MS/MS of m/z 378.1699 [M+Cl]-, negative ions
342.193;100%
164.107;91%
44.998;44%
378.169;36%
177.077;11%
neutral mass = 343.2008
formula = C18H25N5O2
precursor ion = C18H25ClN5O2-
fragments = 342.193 C18H24N5O2-, 164.107 C10H14NO-
smiles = Cc1nc2n(n1)CC(NC(=O)Nc1cccc(OCC(C)C)c1)CC2
instrument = Orbitrap ID-X
collision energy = 20% (normalized)
